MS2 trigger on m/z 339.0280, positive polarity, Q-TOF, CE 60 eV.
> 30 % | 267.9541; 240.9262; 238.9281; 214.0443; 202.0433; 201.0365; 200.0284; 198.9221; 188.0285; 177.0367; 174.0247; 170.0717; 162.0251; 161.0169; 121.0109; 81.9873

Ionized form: [M+H]+
Propose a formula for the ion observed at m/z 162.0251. C8H6N2S+
Empirical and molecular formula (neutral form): C13H15BrN4S
How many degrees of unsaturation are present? 8
Which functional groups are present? secondary amine; pyrrolidine; thiophene; aryl bromide
Top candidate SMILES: CNC1CCN(c2ccc(-c3ccc(Br)s3)nn2)C1
